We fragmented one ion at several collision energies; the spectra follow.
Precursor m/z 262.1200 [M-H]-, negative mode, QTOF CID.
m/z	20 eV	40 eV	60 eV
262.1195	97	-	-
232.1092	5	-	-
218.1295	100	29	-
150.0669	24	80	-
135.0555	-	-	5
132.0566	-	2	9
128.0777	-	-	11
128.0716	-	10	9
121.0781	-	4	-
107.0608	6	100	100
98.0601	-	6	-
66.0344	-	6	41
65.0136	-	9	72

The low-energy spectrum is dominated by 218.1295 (C12H16N3O-), the high-energy spectrum by 107.0608 (C6H7N2-).
Label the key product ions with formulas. 218.1295 C12H16N3O-; 150.0669 C7H8N3O-; 128.0716 C6H10NO2-; 107.0608 C6H7N2-; 66.0344 C4H4N-; 65.0136 C3HN2-
Formula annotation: C13H17N3O3
Which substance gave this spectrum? 1-(5-cyclopropyl-1H-pyrazole-3-carbonyl)-3-methylpyrrolidine-3-carboxylic acid
Proposed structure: CC1(C(=O)O)CCN(C(=O)c2cc(C3CC3)[nH]n2)C1
